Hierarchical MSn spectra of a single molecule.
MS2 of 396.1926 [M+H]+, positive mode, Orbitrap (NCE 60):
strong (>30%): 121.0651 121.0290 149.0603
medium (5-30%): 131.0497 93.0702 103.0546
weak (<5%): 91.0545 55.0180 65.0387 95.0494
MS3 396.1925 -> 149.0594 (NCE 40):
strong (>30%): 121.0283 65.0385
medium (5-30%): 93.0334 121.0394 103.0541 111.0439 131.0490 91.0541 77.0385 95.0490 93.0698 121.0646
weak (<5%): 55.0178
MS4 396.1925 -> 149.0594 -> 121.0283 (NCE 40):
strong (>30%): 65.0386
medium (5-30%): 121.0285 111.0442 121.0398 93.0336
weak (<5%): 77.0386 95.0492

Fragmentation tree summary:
C22H26N3O4+ -(C13H17N3O2)-> C9H9O2+ -(C2H4)-> C7H5O2+
Formula: C22H25N3O4
Smiles: CCOc1ccccc1C(=O)N1CCCC1C(=O)Nc1cccc(C(=O)NC)c1
